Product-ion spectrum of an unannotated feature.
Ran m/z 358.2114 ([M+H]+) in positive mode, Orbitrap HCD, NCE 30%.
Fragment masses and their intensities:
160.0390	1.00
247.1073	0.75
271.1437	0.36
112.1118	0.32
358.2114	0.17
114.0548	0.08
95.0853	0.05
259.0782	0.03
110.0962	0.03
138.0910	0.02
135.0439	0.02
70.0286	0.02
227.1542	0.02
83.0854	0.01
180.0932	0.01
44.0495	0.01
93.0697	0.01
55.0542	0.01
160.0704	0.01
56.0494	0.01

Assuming [M+H]+, what neutral mass results? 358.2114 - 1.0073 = 357.2041 Da.
Neutral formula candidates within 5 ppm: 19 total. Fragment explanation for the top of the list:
C10H25F2N9O3 -2.0 ppm, 60%
C20H27N3O3 -3.1 ppm, 99%
C11H29FN7O3P -3.4 ppm, 60%
C12H29ClFN7O2 -3.9 ppm, 53%
Final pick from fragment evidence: C20H27N3O3, at -3.1 ppm, RDBE 9.
Major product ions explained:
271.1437 C16H19N2O2+, loss of morpholine (C4H9NO)
247.1073 C13H15N2O3+, loss of C7H13N
160.0390 C9H6NO2+, loss of C11H22N2O
114.0548 C5H8NO2+, loss of C15H20N2O
112.1118 C7H14N+, loss of C13H14N2O3
110.0962 C7H12N+, loss of C13H16N2O3
95.0853 C7H11+, loss of C13H17N3O3
Structural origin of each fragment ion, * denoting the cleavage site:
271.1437 *C(=O)c1ccc(NC(=O)N2CCC(C3CC3)C2)c(C)c1
247.1073 *C(=O)Nc1ccc(C(=O)N2CCOCC2)cc1C
160.0390 *C(=O)Nc1ccc(C(*)=O)cc1C
114.0548 *C(=O)N1CCOCC1
It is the C20H27N3O3 compound drawn as c1(NC(=O)N2CCC(C3CC3)C2)ccc(C(=O)N2CCOCC2)cc1C.
